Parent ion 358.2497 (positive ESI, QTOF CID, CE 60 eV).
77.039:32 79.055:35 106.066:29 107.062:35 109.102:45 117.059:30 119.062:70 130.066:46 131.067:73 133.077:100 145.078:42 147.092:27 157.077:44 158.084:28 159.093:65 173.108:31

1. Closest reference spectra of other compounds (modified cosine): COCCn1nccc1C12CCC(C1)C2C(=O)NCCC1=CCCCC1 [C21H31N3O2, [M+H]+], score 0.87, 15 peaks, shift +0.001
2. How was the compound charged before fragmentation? [M+H]+
3. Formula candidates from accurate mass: C12H33FN7O2P (+1.9 ppm), C21H31N3O2 (+2.2 ppm), C19H36NO3P (-2.4 ppm), C11H29F2N9O2 (+3.3 ppm), C18H32F5N (-8.6 ppm); 22 CHNOPSFCl formulas within 10 ppm
4. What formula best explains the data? C21H31N3O2
5. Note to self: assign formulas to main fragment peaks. 159.093 C10H11N2+; 133.077 C8H9N2+; 119.062 C7H7N2+
6. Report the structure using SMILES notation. COCCn1nccc1C12CCC(C1)C2C(=O)NCC12CCC(CC1)C2
